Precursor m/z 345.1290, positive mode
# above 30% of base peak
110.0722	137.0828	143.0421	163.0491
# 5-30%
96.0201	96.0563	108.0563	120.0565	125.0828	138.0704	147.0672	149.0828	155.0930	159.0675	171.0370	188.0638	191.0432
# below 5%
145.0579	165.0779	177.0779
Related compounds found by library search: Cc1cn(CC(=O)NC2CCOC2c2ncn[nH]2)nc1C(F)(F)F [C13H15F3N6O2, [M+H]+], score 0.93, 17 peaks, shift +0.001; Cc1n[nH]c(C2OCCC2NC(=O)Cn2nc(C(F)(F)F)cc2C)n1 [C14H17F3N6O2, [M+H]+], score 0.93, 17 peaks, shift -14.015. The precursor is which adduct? [M+H]+. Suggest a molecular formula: C13H15F3N6O2. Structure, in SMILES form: Cc1cc(C(F)(F)F)nn1CC(=O)NC1CCOC1c1ncn[nH]1. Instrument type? Bruker timsTOF Pro 2. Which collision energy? 40 eV. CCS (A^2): 168.0.
